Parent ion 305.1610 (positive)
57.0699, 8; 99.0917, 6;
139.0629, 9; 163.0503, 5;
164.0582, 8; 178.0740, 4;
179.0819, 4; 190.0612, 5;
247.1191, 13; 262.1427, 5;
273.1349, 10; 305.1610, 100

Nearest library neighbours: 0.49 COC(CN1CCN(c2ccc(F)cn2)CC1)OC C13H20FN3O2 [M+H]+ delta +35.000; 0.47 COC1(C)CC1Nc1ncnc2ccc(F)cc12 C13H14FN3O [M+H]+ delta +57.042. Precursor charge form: [M+H]+. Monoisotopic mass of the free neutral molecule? 304.1535. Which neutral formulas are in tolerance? C15H20N4O3 (+0.6 ppm), C11H24F3N2O2P (+3.2 ppm), C10H21ClN8O (+3.4 ppm), C9H21N8O2P (+4.0 ppm); 13 CHNOPSFCl formulas within 5 ppm. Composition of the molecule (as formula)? C15H20N4O3. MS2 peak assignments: 273.1349 C14H17N4O2+; 247.1191 C12H15N4O2+; 139.0629 C7H9NO2+; 57.0699 C4H9+. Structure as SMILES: COc1ccc(OC)c(Nc2nc(=O)c(C(C)(C)C)n[nH]2)c1. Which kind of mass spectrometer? Orbitrap ID-X. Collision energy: merged NCE 20/45/60.
